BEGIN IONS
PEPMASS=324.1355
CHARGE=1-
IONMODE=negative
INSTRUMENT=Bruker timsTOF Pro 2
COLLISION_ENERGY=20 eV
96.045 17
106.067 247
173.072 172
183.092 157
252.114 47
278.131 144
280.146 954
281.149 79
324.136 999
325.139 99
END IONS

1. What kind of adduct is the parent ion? [M-H]-
2. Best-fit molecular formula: C18H19N3O3
3. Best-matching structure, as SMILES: CN(c1ccccc1)c1ccc(C(=O)N2CCCC2C(=O)O)cn1
